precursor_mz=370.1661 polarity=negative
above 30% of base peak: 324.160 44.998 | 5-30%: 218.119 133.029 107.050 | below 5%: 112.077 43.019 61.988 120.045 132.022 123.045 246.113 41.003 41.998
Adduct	[M+HCOO]-
Candidate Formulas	C20H23NO3 (+0.3 ppm), C13H29ClN3O2P (-2.1 ppm), C15H32ClNS2 (+4.4 ppm); 15 CHNOPSFCl formulas within 5 ppm
Formula	C20H23NO3
Fragments	324.160 C20H22NO3-, 218.119 C13H16NO2-, 133.029 C8H5O2-, 112.077 C6H10NO-, 107.050 C7H7O-, 43.019 C2H3O-
Groups	amide, phenol, alcohol, benzene ring, pyrrolidine
Smiles	O=C(Cc1ccc(O)cc1)N1CCCC1CC(O)c1ccccc1
Instrument	Orbitrap ID-X, MSn scans merged into one pseudo-MS2
Collision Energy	stepped or merged NCE 15/20/40/60
